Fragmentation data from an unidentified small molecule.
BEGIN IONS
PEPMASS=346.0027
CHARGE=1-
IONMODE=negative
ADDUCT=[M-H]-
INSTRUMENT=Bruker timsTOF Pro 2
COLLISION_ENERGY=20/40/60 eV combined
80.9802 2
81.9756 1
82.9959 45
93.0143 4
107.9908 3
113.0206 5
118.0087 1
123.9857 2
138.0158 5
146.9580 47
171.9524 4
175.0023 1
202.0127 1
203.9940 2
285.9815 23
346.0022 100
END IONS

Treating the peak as [M-H]- leaves a neutral of 346.0027 + 1.0073 = 347.0100 Da.
10 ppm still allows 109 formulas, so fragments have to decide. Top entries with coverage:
C9H8ClFN7O3P +0.3 ppm, 100%
C13H11F2NO4S2 +0.6 ppm, 100%
C12H9F3N3O2PS -1.6 ppm, 100%
Fragment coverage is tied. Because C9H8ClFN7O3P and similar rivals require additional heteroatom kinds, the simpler C13H11F2NO4S2 is chosen (+0.6 ppm; RDBE 8).
Candidate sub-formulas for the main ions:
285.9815 C11H6F2NO2S2-, loss of C2H4O2
146.9580 C4H3O2S2-, loss of C9H7F2NO2
138.0158 C7H2F2N-, loss of C6H8O4S2
113.0206 C6H3F2-, loss of C7H7NO4S2
82.9959 C4H3S-, loss of C9H7F2NO4S
In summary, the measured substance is c1ccsc1S(=O)(=O)NC(C(=O)OC)c1cc(F)ccc1F, of composition C13H11F2NO4S2.
